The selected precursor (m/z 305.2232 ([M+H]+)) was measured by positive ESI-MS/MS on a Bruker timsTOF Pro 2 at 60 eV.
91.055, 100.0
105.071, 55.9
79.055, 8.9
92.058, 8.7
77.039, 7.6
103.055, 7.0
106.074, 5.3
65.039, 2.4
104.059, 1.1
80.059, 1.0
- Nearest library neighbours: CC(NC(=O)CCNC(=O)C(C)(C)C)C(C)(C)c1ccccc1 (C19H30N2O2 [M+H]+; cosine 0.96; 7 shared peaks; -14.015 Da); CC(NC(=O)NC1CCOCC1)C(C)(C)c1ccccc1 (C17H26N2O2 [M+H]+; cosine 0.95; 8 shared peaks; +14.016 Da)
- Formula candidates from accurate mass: C16H33O3P (-2.7 ppm), C18H28N2O2 (+2.8 ppm), C17H33ClO2 (-3.2 ppm); 9 CHNOPSFCl formulas within 10 ppm
- Neutral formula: C18H28N2O2
- Assign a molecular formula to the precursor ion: C18H29N2O2+
- Please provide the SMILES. CCC(CC)(C(=O)N1CCNC(CCO)C1)c1ccccc1
- Name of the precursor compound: 2-ethyl-1-[3-(2-hydroxyethyl)piperazin-1-yl]-2-phenylbutan-1-one
